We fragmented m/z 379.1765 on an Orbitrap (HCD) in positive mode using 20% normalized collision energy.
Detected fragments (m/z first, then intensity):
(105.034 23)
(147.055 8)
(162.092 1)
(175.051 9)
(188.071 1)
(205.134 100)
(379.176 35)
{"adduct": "[M+H]+", "neutral_mass": "378.1692", "precursor_ion": "C21H23N4O3+", "fragments": "205.134 C12H17N2O+; 175.051 C9H7N2O2+; 105.034 C7H5O+", "diagnostic_ions": "105.034 = benzoyl", "formula": "C21H22N4O3", "rdbe": "13", "groups": "amide, benzene ring, imidazole", "smiles": "O=C(Cn1c(=O)[nH]c2ccccc21)N1CCCN(C(=O)c2ccccc2)CC1"}
